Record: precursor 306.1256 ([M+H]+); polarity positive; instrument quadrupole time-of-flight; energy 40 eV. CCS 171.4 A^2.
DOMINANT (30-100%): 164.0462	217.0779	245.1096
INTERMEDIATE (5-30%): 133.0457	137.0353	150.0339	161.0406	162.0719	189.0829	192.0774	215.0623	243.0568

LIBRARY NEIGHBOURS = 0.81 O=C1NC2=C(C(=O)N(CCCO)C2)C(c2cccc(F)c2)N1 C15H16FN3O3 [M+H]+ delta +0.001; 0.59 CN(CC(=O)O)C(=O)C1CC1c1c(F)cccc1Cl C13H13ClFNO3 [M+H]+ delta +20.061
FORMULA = C15H16FN3O3
SMILES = O=C1NC2=C(C(=O)N(CCCO)C2)C(c2ccc(F)cc2)N1
